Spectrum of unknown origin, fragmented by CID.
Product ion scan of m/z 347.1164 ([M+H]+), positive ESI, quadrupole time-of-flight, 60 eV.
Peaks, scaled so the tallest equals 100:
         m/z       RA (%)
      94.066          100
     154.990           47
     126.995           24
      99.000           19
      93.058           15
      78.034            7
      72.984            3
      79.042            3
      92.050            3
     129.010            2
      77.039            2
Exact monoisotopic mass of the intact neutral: 346.1084
Q: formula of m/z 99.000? C5H4Cl+
Which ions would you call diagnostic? 77.039 = phenyl
Deduce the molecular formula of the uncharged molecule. C18H19ClN2O3
Groups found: amide, phenol, alcohol, benzene ring, pyridine, piperidine, aryl chloride
Molecule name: 1-(2-chloro-5-hydroxybenzoyl)-4-[(pyridin-4-yl)methyl]piperidin-4-ol
Structure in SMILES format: O=C(c1cc(O)ccc1Cl)N1CCC(O)(Cc2ccncc2)CC1
